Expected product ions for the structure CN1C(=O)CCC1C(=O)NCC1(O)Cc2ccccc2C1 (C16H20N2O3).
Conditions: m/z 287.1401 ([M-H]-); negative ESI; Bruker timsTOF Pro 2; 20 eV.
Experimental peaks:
115.054 [3] 141.067 [100](C6H9N2O2-) 181.061 [8](C8H9N2O3-) 269.131 [34](C16H17N2O2-) 287.142 [74](C16H19N2O3-)
